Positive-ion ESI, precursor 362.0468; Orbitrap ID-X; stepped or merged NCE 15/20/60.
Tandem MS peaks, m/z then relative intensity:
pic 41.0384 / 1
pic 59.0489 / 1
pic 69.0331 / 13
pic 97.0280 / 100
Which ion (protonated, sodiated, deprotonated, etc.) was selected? [M+H]+. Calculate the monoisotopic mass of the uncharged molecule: 361.0387. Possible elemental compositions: C11H10F3N7S2 (+1.1 ppm), C14H16ClNO6S (+2.3 ppm), C14H10F3NO7 (-3.9 ppm); 66 CHNOPSFCl formulas within 5 ppm. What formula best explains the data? C14H16ClNO6S. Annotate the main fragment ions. 97.0280 C5H5O2+, 69.0331 C4H5O+. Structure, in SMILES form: COCCOc1ccc(Cl)cc1S(=O)(=O)NC(=O)C1=COCC1.
